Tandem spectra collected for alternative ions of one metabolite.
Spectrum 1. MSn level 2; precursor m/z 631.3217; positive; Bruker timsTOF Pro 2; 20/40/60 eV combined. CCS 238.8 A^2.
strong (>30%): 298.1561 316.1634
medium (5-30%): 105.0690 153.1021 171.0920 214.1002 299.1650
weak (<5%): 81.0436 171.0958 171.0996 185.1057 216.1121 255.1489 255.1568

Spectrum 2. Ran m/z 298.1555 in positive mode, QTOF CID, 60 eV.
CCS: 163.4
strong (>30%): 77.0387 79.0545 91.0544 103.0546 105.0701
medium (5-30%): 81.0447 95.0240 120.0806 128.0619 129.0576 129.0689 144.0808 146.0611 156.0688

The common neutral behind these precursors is 315.1572 from 631.3217 as [2M+H]+, 315.1588 from 298.1555 as [M+H-H2O]+.
- Best-fit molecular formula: C17H21N3O3
- What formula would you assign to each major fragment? from the [2M+H]+ precursor, 298.1561 C17H20N3O2+, 216.1121 C12H14N3O+, 153.1021 C8H13N2O+, 105.0690 C8H9+, 81.0436 C4H5N2+
- Canonical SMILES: O=C(NCc1cccc(CO)c1)C1CCCOC1c1cn[nH]c1
